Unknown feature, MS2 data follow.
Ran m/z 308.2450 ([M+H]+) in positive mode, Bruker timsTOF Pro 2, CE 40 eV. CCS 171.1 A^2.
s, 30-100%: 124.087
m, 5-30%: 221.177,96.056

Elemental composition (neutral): C16H29N5O. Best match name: 4-({1-[(2-ethyl-5-methyl-2H-1,2,3-triazol-4-yl)methyl]piperidin-2-yl}methyl)morpholine. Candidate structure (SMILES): CCn1nc(C)c(CN2CCCCC2CN2CCOCC2)n1.
